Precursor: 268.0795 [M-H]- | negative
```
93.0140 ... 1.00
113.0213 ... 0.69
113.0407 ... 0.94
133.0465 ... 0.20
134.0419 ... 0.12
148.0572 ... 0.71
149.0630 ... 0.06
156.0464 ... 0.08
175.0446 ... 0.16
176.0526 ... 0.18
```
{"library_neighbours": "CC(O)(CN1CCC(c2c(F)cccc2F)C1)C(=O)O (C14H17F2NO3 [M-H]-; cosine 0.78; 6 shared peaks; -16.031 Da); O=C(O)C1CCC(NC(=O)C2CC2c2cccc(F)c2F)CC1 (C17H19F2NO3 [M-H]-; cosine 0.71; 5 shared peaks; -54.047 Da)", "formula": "C13H13F2NO3", "smiles": "O=C(O)CCNC(=O)C1CC1c1cc(F)ccc1F", "instrument": "Bruker timsTOF Pro 2", "collision_energy": "60 eV", "ccs": "168.9"}
